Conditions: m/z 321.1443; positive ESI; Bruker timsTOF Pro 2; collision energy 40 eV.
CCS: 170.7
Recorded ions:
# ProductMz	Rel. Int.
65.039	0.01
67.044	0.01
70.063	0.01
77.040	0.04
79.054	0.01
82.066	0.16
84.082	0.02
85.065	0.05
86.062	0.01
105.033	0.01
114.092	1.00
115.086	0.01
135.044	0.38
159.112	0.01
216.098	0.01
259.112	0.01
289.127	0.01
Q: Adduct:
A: [M+H]+
Q: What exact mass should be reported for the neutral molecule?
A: 320.1372
Q: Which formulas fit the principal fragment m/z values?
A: 135.044 C8H7O2+, 114.092 C6H12NO+, 82.066 C5H8N+
Q: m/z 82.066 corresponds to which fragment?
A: C5H8N+
Q: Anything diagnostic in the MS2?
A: 135.044 = methylenedioxybenzyl or methoxybenzoyl; 77.040 = phenyl
Q: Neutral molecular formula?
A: C16H20N2O5
Q: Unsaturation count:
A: 8
Q: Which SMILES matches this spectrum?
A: COCC1(C(N)=O)CCCN1C(=O)Cc1ccc2c(c1)OCO2
